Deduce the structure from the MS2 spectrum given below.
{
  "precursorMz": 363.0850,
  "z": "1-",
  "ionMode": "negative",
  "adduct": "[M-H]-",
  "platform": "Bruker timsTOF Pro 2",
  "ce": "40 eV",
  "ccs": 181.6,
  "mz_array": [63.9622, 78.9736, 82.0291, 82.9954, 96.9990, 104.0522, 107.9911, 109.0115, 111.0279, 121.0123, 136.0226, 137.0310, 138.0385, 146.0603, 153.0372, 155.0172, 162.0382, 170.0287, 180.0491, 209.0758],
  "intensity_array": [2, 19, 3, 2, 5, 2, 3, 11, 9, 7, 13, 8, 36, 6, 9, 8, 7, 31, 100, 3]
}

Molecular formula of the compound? C17H20N2O3S2
Functional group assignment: amide, sulfonamide, benzene ring, thiophene
Give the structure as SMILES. O=C(CCNS(=O)(=O)Cc1ccccc1)N1CCc2sccc2C1
